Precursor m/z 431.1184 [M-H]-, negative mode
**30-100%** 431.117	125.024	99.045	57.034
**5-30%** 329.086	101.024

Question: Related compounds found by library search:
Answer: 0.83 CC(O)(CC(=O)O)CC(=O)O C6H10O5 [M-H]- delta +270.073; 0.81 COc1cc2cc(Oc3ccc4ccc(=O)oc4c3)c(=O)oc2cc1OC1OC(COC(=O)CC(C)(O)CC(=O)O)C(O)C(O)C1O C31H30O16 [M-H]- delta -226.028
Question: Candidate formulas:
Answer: C15H30ClN2O6PS (+1.4 ppm), C24H13FN8 (+2.2 ppm), C18H24O12 (-2.5 ppm), C13H26FN4O7PS (+3.0 ppm), C16H17FN10O2S (+3.7 ppm); 119 CHNOPSFCl formulas within 5 ppm
Question: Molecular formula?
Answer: C18H24O12
Question: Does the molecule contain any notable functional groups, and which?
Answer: carboxylic acid, ester, alcohol, glycoside
Question: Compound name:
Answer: Licoagroside B
Question: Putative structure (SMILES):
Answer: Cc1occc(=O)c1OC1OC(COC(=O)CC(C)(O)CC(=O)O)C(O)C(O)C1O
Question: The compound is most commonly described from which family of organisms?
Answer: Fabaceae
Question: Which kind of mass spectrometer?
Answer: Orbitrap ID-X
Question: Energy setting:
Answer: NCE 15%
